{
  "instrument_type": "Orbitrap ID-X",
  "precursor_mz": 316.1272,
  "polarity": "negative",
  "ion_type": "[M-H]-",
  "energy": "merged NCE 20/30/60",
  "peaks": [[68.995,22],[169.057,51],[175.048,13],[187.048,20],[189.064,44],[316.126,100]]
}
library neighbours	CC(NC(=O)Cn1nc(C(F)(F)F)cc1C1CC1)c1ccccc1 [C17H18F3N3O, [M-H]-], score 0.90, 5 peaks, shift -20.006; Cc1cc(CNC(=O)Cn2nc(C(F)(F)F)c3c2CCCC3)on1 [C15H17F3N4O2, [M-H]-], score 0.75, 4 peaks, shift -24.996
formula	C14H18F3N3O2
precursor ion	C14H17F3N3O2-
fragments	189.064 C8H8F3N2-, 169.057 C8H7F2N2-, 68.995 CF3-
rdbe	6
smiles	O=C(Cn1nc(C(F)(F)F)cc1C1CC1)NCC1CCCO1
name	2-[5-cyclopropyl-3-(trifluoromethyl)-1H-pyrazol-1-yl]-N-(tetrahydro-2-furanylmethyl)acetamide
